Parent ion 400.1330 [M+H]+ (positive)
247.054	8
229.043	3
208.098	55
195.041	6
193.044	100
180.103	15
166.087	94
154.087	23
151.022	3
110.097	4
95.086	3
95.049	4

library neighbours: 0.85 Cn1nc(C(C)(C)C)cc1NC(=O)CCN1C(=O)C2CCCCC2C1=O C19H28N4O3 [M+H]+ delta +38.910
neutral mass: 399.1253
formula: C20H21N3O4S
fragments: 208.098 C11H14NO3+, 193.044 C9H9N2OS+, 166.087 C9H12NO2+
rdbe: 12
groups: amide; imide; phenol; benzene ring; thiazole
smiles: O=C(CCN1C(=O)C2CCCCC2C1=O)Nc1nc(-c2ccc(O)cc2)cs1
instrument: Bruker timsTOF Pro 2
collision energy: 40 eV
ccs: 198.9
